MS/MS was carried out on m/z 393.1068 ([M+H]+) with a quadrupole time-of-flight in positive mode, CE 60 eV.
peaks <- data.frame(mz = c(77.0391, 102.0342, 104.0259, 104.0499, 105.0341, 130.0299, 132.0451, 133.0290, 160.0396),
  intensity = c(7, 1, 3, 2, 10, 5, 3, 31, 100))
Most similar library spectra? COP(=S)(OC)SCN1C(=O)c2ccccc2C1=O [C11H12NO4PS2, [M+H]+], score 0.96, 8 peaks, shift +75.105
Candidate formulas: C13H21Cl2F3N4O2 (+0.4 ppm), C11H17ClF4N6O3 (+2.2 ppm), C19H15F3N2O4 (+2.9 ppm), C17H12F4N6O (-3.4 ppm); 186 CHNOPSFCl formulas within 10 ppm
Elemental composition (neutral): C19H15F3N2O4
Key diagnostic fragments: 77.0391 = phenyl
Proposed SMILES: COc1ccc(N(CC(F)(F)F)C(=O)CN2C(=O)c3ccccc3C2=O)cc1
